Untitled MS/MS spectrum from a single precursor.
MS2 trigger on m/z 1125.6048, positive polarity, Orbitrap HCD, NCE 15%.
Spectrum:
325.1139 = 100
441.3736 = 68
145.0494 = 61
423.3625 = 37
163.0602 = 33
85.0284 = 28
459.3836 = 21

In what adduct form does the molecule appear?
[M+H]+
What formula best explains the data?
C54H92O24
Compound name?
Mogroside IV-A
What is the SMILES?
CC(CCC(OC1OC(COC2OC(CO)C(O)C(O)C2O)C(O)C(O)C1O)C(C)(C)O)C1CCC2(C)C3CC=C4C(CCC(OC5OC(COC6OC(CO)C(O)C(O)C6O)C(O)C(O)C5O)C4(C)C)C3(C)C(O)CC12C
